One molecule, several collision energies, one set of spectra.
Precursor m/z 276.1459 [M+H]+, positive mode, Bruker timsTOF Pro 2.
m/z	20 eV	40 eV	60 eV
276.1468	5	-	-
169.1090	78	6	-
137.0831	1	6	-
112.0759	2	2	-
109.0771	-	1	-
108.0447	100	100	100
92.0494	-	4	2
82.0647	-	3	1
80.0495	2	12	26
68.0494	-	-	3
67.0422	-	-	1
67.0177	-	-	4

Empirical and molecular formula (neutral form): C13H17N5O2. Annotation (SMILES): COC1CN(C(=O)c2cc[nH]c2C)CC1c1c[nH]nn1.
